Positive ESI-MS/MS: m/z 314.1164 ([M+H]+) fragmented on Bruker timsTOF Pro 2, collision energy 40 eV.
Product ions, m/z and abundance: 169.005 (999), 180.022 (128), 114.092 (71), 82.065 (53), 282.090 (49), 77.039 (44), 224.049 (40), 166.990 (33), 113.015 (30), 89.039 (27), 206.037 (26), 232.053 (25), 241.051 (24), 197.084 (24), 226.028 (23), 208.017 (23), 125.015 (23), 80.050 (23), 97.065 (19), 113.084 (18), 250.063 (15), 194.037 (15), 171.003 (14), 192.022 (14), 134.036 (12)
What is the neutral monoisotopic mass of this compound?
313.1081
Which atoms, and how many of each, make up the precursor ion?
C15H21ClNO4+
What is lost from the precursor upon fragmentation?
CH4O (methanol) to 282.090
From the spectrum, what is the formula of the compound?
C15H20ClNO4
What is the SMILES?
COCC1CC(OC)CN1Cc1c(Cl)cccc1C(=O)O
